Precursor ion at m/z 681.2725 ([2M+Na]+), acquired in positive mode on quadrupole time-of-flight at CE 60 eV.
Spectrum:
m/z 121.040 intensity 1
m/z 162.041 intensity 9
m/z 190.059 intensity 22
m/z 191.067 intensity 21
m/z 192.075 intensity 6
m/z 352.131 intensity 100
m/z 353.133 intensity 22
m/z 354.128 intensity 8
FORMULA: C14H23N3O4S
FRAGMENTS: 192.075 C7H11N3NaO2+, 190.059 C7H9N3NaO2+
SMILES: Cc1cc(NC(=O)CN(C)S(=O)(=O)CC2CCCCC2)no1
